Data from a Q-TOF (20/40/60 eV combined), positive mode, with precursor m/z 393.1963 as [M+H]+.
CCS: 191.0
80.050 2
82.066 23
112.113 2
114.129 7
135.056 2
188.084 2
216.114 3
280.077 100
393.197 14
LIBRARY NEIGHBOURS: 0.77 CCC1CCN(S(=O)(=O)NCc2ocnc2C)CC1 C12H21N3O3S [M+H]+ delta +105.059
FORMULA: C19H28N4O3S
FRAGMENTS: 280.077 C12H14N3O3S+; 114.129 C7H16N+; 82.066 C5H8N+
SMILES: CC1CC(C)CN(S(=O)(=O)N2CCC(n3c(=O)[nH]c4ccccc43)CC2)C1
NAME: 1-{1-[(3,5-dimethylpiperidin-1-yl)sulfonyl]piperidin-4-yl}-2,3-dihydro-1H-1,3-benzodiazol-2-one
